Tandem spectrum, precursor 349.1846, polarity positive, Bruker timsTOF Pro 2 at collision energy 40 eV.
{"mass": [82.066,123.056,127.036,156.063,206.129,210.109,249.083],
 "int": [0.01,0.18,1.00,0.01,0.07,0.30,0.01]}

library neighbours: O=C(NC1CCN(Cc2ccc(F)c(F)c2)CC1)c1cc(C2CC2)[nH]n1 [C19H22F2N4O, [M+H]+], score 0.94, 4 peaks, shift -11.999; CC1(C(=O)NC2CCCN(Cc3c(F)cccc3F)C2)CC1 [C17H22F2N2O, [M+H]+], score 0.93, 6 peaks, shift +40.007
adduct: [M+H]+
candidate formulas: C16H27F2N2O2P (-1.4 ppm), C18H22F2N4O (+3.3 ppm), C12H25ClN8O2 (-4.5 ppm), C14H28ClF3N2O2 (-5.2 ppm); 41 CHNOPSFCl formulas within 10 ppm
formula: C18H22F2N4O
fragments: 210.109 C12H14F2N+, 206.129 C11H16N3O+, 127.036 C7H5F2+, 123.056 C6H7N2O+
groups: amide, tertiary amine, benzene ring, piperidine, pyrazole, aryl fluoride
smiles: Cc1cc(C(=O)NC2CCCN(Cc3c(F)cccc3F)C2)n(C)n1
